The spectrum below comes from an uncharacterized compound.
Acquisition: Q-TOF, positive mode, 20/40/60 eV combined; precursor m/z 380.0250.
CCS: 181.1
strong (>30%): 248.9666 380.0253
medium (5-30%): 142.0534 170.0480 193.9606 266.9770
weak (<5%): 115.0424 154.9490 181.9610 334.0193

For [M+H]+ the neutral molecule weighs 380.0250 - 1.0073 = 379.0177.
Elemental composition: C15H14BrN3O4, +2.5 ppm, RDBE 10.
Explaining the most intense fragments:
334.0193 C14H13BrN3O2+, loss of formic acid (or H2O + CO) (CH2O2)
248.9666 C10H6BrN2O+, loss of C5H9NO3
170.0480 C10H6N2O+, loss of C5H9BrNO3
142.0534 C9H6N2+, loss of C6H9BrNO4
Fragment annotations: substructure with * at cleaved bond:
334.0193 *C1CN(C(=O)c2cn(-c3ccc(Br)cc3)cn2)CCO1
248.9666 *C(=O)c1cn(-c2ccc(Br)cc2)cn1
170.0480 *C(=O)c1cn(-c2ccc(*)cc2)cn1
142.0534 *c1ccc(-n2cnc(*)c2)cc1
Hence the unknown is O=C(O)C1CN(C(=O)c2cn(-c3ccc(Br)cc3)cn2)CCO1, corresponding to C15H14BrN3O4.
